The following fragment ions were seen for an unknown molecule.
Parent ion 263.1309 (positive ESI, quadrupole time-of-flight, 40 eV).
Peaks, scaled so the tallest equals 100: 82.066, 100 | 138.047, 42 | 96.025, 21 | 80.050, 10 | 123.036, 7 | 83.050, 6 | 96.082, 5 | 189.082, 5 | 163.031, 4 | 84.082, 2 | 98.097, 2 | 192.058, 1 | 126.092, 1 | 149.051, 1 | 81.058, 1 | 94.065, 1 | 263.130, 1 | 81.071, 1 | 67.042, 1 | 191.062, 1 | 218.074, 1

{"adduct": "[M+H]+", "formula": "C13H15FN4O", "smiles": "Fc1ccc(-c2noc(CC3CCNCC3)n2)nc1", "name": "5-fluoro-2-{5-[(piperidin-4-yl)methyl]-1,2,4-oxadiazol-3-yl}pyridine"}
